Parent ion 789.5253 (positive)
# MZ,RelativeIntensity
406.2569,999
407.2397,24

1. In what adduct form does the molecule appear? [2M+Na]+
2. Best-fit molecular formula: C22H33N5O
3. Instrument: Bruker timsTOF Pro 2
4. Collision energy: 60 eV
5. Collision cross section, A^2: 278.8
